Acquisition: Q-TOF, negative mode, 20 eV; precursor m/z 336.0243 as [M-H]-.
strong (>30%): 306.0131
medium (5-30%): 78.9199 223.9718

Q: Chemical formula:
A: C15H16BrNO3
Q: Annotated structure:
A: CC(CO)(NC(=O)c1occc1C)c1cccc(Br)c1
